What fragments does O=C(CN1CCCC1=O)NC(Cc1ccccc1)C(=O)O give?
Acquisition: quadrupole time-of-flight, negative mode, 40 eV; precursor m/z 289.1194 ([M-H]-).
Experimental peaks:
# strong
103.055 [C8H7-]	147.045 [C9H7O2-]	164.072 [C9H10NO2-]
# medium
72.009 [C2H2NO2-]	84.045 [C4H6NO-]	91.055 [C7H7-]	141.067 [C6H9N2O2-]	144.045 [C9H6NO-]
Ion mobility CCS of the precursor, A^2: 234.0
